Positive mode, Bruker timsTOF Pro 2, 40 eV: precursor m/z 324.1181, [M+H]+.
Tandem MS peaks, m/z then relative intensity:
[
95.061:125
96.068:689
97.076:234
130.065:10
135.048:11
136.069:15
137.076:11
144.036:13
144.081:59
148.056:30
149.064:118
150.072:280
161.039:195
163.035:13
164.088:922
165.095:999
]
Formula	C15H18FN3O2S
Smiles	Cc1ccc2c(c1F)N(S(=O)(=O)c1cnn(C)c1C)CCC2
